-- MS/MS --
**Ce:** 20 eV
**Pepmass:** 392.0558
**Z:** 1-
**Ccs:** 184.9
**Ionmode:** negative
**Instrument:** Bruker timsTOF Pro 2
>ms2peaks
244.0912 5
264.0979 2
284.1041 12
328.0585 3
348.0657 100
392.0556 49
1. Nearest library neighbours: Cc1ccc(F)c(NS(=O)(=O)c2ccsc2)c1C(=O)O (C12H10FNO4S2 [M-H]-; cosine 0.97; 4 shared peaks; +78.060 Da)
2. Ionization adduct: [M-H]-
3. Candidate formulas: C14H17F2N3O4S2 (+0.6 ppm), C24H11NO5 (-1.6 ppm), C13H13F2N3O9 (+2.8 ppm), C15H10F3N7OS (+2.8 ppm), C21H12FNO6 (-4.6 ppm); 181 CHNOPSFCl formulas within 10 ppm
4. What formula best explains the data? C14H17F2N3O4S2
5. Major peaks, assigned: 348.0657 C13H16F2N3O2S2-; 328.0585 C13H15FN3O2S2-
6. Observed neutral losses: CO2 (carbon dioxide) to 348.0657
7. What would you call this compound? 5-{[3-(difluoromethyl)-1-(2-methylpropyl)-1H-pyrazol-4-yl]sulfamoyl}-3-methylthiophene-2-carboxylic acid
8. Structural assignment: Cc1cc(S(=O)(=O)Nc2cn(CC(C)C)nc2C(F)F)sc1C(=O)O
